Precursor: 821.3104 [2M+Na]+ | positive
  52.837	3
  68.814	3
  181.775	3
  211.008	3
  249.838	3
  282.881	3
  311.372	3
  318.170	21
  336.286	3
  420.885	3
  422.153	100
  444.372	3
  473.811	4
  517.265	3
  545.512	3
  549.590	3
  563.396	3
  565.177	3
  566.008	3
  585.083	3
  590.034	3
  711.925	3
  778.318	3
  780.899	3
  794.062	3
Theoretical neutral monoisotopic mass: 399.1617. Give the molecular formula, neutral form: C21H25N3O3S. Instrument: Bruker timsTOF Pro 2. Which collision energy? 40 eV. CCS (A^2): 279.8.
